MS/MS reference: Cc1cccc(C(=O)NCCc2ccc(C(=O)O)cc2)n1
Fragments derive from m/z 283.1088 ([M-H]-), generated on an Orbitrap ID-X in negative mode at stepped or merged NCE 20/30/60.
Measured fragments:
dominant [over 30%]: 135.0558 283.1082. intermediate [5 to 30%]: 41.9981 92.0500 239.1182.
